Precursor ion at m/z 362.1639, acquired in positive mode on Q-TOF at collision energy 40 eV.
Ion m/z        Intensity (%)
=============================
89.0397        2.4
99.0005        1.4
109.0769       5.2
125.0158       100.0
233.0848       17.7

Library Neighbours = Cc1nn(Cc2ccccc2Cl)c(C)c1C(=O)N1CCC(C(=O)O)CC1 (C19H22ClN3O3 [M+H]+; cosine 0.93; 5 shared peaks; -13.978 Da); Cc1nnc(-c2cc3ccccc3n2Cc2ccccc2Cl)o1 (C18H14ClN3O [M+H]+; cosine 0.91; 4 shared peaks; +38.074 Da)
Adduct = [M+H]+
Formula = C19H24ClN3O2
Fragments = 233.0848 C13H14ClN2+, 125.0158 C7H6Cl+, 109.0769 C6H9N2+
Smiles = Cc1nn(Cc2ccccc2Cl)c(C)c1CN(C)C(=O)C1CCCO1
